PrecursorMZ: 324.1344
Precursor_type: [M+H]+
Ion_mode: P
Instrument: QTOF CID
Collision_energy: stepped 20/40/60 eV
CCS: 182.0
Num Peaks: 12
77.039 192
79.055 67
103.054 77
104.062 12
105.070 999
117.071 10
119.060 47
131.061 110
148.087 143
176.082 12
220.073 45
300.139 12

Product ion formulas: 220.073 C10H10N3O3+, 131.061 C8H7N2+, 119.060 C7H7N2+, 105.070 C8H9+, 103.054 C8H7+, 79.055 C6H7+, 77.039 C6H5+
Looking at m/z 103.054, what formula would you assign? C8H7+
The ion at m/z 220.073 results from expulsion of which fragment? C8H8
Molecular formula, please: C18H17N3O3
rdbe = 12
Can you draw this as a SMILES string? CC(NC(=O)Cn1c(-c2ccccc2)noc1=O)c1ccccc1
